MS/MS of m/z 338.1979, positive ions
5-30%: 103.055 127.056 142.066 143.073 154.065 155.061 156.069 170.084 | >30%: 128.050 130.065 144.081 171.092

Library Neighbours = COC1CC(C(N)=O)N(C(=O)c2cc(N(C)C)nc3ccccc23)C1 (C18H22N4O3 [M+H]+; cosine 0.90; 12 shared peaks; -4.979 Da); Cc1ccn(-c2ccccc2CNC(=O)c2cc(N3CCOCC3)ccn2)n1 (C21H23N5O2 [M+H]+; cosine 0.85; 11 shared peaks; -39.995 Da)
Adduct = [M+H]+
Formula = C19H23N5O
Fragments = 171.092 C11H11N2+, 130.065 C9H8N+, 128.050 C9H6N+
Smiles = CC(CNC(=O)c1cc(N(C)C)nc2ccccc12)Cn1ccnc1
Instrument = Bruker timsTOF Pro 2
Collision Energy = 60 eV
Ccs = 180.6
